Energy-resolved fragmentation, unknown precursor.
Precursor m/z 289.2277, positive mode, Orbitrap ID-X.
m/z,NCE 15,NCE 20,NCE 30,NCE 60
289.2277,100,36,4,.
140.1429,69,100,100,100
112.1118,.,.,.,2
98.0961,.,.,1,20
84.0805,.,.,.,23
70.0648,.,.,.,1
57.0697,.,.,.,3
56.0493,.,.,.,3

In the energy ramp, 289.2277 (C18H29N2O+) starts as the base peak and 140.1429 (C9H18N+) ends as it.
Ion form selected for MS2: [M+H]+
Key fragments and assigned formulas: 140.1429 C9H18N+, 98.0961 C6H12N+, 84.0805 C5H10N+
Which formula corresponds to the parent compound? C18H28N2O
Class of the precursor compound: Carboxylic acids and derivatives / Amino acids, peptides, and analogues
Deduced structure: C1(C(=O)Nc2c(C)cccc2C)CCCCN1CCCC
Annotated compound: Levobupivacaine
